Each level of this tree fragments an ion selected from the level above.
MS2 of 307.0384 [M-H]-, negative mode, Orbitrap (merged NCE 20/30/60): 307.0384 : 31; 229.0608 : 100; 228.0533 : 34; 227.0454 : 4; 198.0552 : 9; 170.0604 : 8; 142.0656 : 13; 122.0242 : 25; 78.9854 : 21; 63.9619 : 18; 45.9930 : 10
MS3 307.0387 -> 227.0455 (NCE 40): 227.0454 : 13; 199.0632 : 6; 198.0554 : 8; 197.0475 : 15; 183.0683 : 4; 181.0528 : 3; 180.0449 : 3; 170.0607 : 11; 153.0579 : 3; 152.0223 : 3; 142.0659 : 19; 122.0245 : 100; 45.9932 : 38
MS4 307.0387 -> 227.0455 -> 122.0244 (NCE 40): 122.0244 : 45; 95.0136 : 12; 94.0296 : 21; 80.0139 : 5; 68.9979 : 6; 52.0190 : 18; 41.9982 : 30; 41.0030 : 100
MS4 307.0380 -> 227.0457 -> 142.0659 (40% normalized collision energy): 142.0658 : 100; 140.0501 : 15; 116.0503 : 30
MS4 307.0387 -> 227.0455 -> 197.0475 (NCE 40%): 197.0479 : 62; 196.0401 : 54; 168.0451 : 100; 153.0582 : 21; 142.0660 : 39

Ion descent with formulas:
C13H11N2O5S- -(CH4O2S)-> C12H7N2O3- -(C6H3NO)-> C6H4NO2-
C13H11N2O5S- -(CH4O2S)-> C12H7N2O3- -(NO)-> C12H7NO2-
Which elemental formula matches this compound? C13H12N2O5S
Which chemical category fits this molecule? Benzene and substituted derivatives / Diphenylethers
Q: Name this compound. nimesulide
Which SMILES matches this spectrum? CS(=O)(=O)Nc1ccc([N+](=O)[O-])cc1Oc1ccccc1
